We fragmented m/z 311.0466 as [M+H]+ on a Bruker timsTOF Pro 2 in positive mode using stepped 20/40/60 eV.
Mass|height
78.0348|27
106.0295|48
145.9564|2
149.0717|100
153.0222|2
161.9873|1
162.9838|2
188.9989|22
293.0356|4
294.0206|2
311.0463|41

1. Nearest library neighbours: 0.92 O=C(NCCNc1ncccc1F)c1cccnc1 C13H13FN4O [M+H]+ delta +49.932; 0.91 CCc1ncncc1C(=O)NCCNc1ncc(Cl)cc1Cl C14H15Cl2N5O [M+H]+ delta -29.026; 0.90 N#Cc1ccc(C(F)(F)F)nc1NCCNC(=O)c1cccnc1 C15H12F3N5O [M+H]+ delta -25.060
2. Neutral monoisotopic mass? 310.0388
3. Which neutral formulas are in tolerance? C13H12Cl2N4O (+1.6 ppm), C12H6N8OS (+2.6 ppm), C13H11ClF4O2 (+3.1 ppm), C19H6N2O3 (+4.8 ppm); 87 CHNOPSFCl formulas within 10 ppm
4. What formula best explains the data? C13H12Cl2N4O
5. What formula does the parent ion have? C13H13Cl2N4O+
6. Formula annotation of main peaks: 293.0356 C13H11Cl2N4+, 188.9989 C7H7Cl2N2+, 149.0717 C8H9N2O+, 106.0295 C6H4NO+, 78.0348 C5H4N+
7. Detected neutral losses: H2O (water) to 293.0356
8. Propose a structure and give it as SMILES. O=C(NCCNc1ncc(Cl)cc1Cl)c1cccnc1
9. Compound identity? N-{2-[(3,5-dichloropyridin-2-yl)amino]ethyl}pyridine-3-carboxamide
